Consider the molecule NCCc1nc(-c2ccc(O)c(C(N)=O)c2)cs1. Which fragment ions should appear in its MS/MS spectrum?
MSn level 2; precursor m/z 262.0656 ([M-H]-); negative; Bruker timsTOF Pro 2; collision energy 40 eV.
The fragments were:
strong (>30%): 149.0061 174.0019 [C9H4NOS-] 147.9986
medium (5-30%): 172.9944 [C9H3NOS-] 118.0292 [C7H4NO-] 214.0204 [C11H6N2OS-] 189.0256 [C10H7NOS-] 232.0311 [C11H8N2O2S-]
Collision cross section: 164.2
